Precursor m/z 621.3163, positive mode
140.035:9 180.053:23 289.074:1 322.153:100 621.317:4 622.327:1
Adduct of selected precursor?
[2M+Na]+
Q: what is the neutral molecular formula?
C17H21N3O2
Determine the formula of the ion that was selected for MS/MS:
C34H42N6NaO4+
Which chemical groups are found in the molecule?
amide; benzene ring
Putative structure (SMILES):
CCC1(c2nc(-c3ccccc3NC(C)=O)no2)CCCC1
What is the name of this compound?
N-{2-[5-(1-ethylcyclopentyl)-1,2,4-oxadiazol-3-yl]phenyl}acetamide
MS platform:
Bruker timsTOF Pro 2
Energy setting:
20/40/60 eV combined
CCS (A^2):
242.7
